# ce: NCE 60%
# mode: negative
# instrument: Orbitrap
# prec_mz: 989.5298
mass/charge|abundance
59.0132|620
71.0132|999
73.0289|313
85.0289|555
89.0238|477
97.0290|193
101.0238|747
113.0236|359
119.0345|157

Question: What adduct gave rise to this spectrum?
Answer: [M+HCOO]-
Question: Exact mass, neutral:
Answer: 944.5345
Question: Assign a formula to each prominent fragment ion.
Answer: 113.0236 C5H5O3-; 101.0238 C4H5O3-; 97.0290 C5H5O2-; 89.0238 C3H5O3-; 85.0289 C4H5O2-; 73.0289 C3H5O2-; 71.0132 C3H3O2-; 59.0132 C2H3O2-
Question: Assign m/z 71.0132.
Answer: C3H3O2-
Question: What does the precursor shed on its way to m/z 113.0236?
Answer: C44H76O17
Question: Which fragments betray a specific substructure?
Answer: 113.0236 = hexuronic-acid or hexose ring fragment, 59.0132 = acetate or sugar cross-ring ion
Question: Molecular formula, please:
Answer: C48H80O18
Question: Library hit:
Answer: Nepasaikosaponin k
Question: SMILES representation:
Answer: CC1OC(OC2C(COC3OC(CO)C(O)C(O)C3O)OC(OC3CCC4(C)C(CCC5(C)C4CC=C4C6CC(C)(C)CCC6(CO)C(O)CC45C)C3(C)CO)C(O)C2O)C(O)C(O)C1O
